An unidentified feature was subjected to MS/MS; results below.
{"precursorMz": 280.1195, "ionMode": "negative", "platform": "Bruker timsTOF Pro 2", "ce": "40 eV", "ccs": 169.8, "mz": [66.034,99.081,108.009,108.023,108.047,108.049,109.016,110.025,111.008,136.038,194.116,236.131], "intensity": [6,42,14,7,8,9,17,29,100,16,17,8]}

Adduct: [M-H]-
Formula: C14H19NO5
Name: 5-[3-(2-methylpropyl)morpholine-4-carbonyl]furan-2-carboxylic acid
Smiles: O=C(c1ccc(C(=O)O)o1)N1CCOCC1CC(C)C
